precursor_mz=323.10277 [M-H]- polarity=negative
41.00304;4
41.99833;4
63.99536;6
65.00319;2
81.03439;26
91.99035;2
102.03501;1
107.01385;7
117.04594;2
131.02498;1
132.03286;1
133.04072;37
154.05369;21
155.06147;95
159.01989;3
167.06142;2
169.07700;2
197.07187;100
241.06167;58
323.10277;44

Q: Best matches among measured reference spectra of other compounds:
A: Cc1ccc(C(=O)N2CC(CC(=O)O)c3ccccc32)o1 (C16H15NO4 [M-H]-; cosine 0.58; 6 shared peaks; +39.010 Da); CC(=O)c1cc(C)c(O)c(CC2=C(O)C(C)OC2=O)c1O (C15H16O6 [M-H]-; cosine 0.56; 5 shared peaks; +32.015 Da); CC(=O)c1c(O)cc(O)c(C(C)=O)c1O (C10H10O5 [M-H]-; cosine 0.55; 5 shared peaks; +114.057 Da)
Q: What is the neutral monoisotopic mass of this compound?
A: 324.1110
Q: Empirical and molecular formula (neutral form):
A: C18H16N2O4
Q: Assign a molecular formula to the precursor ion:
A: C18H15N2O4-
Q: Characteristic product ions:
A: 41.99833 = cyanate
Q: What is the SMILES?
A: Cc1ccc(C(=O)Nc2ccccc2NC(=O)c2ccc(C)o2)o1
Q: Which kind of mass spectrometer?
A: Orbitrap ID-X, MSn scans merged into one pseudo-MS2
Q: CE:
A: NCE 20/40/45/60 merged
